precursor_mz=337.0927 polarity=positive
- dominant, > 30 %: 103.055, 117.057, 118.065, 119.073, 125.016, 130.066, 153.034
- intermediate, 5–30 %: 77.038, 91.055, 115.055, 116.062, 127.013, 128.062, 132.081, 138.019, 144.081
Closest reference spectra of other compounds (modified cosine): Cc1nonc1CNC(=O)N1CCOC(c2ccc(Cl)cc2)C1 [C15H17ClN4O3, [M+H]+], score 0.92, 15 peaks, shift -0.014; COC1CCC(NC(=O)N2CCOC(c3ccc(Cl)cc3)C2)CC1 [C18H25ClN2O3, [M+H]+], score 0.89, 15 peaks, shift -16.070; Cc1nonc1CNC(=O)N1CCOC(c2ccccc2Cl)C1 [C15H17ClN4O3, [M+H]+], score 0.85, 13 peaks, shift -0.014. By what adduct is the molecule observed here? [M+H]+. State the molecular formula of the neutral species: C14H16ClF3N2O2. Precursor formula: C14H17ClF3N2O2+. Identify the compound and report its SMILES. CC(NC(=O)N1CCOC(c2ccc(Cl)cc2)C1)C(F)(F)F. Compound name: (2S)-2-(4-chlorophenyl)-N-[(2S)-1,1,1-trifluoropropan-2-yl]morpholine-4-carboxamide. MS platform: Bruker timsTOF Pro 2. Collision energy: 60 eV. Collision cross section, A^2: 173.2.
